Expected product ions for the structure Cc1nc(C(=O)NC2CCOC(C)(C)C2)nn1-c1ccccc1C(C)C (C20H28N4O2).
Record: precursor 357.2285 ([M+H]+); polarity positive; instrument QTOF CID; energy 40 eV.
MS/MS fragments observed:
95.086 22 C7H11+
228.114 999 C13H14N3O+
245.141 93 C13H17N4O+
246.124 54
CCS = 198.3
